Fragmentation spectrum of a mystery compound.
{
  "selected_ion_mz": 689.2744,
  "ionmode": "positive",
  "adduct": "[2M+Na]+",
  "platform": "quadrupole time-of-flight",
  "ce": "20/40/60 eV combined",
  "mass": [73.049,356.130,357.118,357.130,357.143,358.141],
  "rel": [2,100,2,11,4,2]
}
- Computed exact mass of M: 333.1413
- Elemental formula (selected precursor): C26H36F6N10NaO4+
- Which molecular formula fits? C13H18F3N5O2
- Identify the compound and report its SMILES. CN1CCCCC(C(=O)NCC(n2cncn2)C(F)(F)F)C1=O
